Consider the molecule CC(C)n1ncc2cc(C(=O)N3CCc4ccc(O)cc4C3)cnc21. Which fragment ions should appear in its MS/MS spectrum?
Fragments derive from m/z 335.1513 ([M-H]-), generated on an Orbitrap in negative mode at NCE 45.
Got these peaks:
[41.9980,2]; [119.0496,100]; [144.0448,6]; [146.0605,26]; [160.0874,7]; [174.0551,4]; [198.0552,12]; [215.0931,5];
[293.1040,5]; [335.1508,15]
